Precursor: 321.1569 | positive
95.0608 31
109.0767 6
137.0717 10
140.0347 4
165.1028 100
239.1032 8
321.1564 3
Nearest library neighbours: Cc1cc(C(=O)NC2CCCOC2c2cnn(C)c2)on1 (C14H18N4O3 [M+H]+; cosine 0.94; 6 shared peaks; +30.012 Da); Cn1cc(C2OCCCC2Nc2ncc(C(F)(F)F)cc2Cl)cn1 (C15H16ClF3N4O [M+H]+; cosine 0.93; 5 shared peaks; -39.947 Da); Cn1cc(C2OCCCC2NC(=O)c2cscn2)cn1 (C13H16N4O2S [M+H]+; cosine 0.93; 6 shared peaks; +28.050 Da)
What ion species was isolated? [M+H]+
What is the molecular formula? C15H20N4O4
Give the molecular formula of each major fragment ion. 165.1028 C9H13N2O+, 137.0717 C7H9N2O+, 95.0608 C5H7N2+
Structure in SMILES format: COCc1cc(C(=O)NC2CCCOC2c2cnn(C)c2)no1
Which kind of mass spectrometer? Bruker timsTOF Pro 2
CE: 20/40/60 eV combined
Collision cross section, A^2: 178.6
